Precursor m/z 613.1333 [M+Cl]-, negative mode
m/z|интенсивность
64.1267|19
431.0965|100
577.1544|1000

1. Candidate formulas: C27H30O14 (+0.6 ppm), C23H28F5N6O2PS (-2.3 ppm), C17H36ClF4N6O3PS2 (-2.4 ppm), C22H30F4O13 (+2.8 ppm); 393 CHNOPSFCl formulas within 5 ppm
2. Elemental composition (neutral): C27H30O14
3. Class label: Phenylpropanoids and polyketides > Flavonoids > Flavonoid glycosides
4. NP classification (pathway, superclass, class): Shikimates and Phenylpropanoids; Flavonoids; Flavonols
5. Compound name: Kaempferitrin
6. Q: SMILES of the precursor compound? O1C(C)C(O)C(O)C(O)C1Oc1c(-c2ccc(O)cc2)oc2cc(OC3OC(C)C(O)C(O)C3O)cc(O)c2c1=O
7. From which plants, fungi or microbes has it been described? Arabidopsis thaliana, Chenopodiastrum murale and 35 more
8. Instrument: Orbitrap ID-X
9. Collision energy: 20% (normalized)
